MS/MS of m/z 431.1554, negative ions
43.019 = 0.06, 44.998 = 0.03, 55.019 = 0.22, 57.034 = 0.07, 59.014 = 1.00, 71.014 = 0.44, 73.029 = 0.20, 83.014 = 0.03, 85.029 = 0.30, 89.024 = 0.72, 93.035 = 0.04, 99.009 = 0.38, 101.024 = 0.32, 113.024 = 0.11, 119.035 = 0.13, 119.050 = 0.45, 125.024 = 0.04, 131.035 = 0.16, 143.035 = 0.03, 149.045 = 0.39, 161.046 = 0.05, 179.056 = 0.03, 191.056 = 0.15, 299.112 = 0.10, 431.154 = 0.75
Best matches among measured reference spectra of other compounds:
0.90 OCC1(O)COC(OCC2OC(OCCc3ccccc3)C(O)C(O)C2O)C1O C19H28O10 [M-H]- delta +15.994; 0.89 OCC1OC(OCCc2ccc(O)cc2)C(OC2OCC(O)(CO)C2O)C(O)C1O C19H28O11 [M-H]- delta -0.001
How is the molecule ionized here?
[M-H]-
Formula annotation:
C19H28O11
For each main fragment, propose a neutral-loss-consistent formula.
149.045 C5H9O5-, 119.050 C8H7O-, 89.024 C3H5O3-, 71.014 C3H3O2-, 59.014 C2H3O2-
Mass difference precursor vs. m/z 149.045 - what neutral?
C14H18O6
Which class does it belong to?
Organic oxygen compounds > Organooxygen compounds > Carbohydrates and carbohydrate conjugates
Compound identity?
Osmanthuside H
Putative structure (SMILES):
OCC1(O)COC(OCC2OC(OCCc3ccc(O)cc3)C(O)C(O)C2O)C1O
MS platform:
Orbitrap ID-X, MSn scans merged into one pseudo-MS2
CE:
NCE 20/30/40/60 merged
